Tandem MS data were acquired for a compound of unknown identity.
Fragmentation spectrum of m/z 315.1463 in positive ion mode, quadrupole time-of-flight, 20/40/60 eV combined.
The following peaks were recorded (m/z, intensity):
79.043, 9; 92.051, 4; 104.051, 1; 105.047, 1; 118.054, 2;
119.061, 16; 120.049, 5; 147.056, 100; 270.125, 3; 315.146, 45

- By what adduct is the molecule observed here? [M+H]+
- Determine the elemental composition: C16H18N4O3
- Does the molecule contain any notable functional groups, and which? amide; pyridine
- Resolved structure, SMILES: NC(=O)C1(NC(=O)c2cc(-c3ccncc3)on2)CCCCC1
